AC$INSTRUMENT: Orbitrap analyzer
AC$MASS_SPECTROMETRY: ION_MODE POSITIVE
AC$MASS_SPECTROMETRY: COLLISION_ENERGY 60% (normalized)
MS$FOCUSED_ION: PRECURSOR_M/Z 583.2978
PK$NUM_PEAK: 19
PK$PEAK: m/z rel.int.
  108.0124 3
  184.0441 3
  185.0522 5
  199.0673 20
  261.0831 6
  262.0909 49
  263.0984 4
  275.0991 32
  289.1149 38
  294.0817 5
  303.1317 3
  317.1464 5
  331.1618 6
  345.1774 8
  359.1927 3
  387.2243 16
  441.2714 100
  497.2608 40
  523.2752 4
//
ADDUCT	[M]+
FORMULA	C37H44O4P+
SMILES	COC1=C(OC)C(=O)C(CCCCCCCCCC[P+](c2ccccc2)(c2ccccc2)c2ccccc2)=C(C)C1=O
NAME	mitoquinone
